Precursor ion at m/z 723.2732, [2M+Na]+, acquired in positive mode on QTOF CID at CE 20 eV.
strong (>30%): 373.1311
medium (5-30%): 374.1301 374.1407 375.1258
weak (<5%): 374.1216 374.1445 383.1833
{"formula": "C16H22N4O3S", "rdbe": "8"}
